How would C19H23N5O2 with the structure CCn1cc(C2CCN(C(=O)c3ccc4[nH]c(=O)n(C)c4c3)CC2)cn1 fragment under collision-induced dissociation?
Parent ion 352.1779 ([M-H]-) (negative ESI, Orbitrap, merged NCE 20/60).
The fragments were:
- below 5%: 41.9984 [CNO-]; 147.0560 [C8H7N2O-]; 336.1463 [C18H18N5O2-]; 337.1566
- 5-30%: 132.0328 [C7H4N2O-]; 146.0485 [C8H6N2O-]; 149.0353; 202.0624 [C10H8N3O2-]; 322.1312 [C17H16N5O2-]; 324.1471 [C17H18N5O2-]
- above 30% of base peak: 352.1780 [C19H22N5O2-]
